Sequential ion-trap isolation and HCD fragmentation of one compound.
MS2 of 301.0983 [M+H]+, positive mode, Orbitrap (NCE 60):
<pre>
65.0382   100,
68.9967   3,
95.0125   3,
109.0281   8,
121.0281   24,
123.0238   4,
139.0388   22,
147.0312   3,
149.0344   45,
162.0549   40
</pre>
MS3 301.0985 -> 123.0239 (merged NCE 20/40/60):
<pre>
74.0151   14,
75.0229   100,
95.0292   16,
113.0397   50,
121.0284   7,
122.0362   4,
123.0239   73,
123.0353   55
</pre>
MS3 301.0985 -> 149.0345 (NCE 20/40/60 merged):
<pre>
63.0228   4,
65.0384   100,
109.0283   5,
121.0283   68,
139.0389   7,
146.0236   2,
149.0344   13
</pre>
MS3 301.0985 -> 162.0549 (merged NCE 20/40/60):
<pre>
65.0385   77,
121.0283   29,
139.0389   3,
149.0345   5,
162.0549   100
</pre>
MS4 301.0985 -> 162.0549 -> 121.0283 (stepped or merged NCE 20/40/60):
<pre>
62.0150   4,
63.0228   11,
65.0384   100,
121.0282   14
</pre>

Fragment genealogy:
C16H14FN2O3+ -(C9H10N2O2)-> C7H4FO+
C16H14FN2O3+ -(C7H6FNO)-> C9H8NO2+ -(C2H3N)-> C7H5O2+
1. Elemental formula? C16H13FN2O3
2. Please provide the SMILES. c1cc(F)cc(C(=O)NN=C(C)c2ccc3c(c2)OCO3)c1
